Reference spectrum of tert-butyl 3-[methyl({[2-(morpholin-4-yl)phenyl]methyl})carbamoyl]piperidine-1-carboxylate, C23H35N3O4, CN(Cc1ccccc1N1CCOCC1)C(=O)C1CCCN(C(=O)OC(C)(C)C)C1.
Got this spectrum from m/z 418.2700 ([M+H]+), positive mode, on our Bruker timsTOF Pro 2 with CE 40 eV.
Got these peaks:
146.097 60
148.113 50
176.108 999
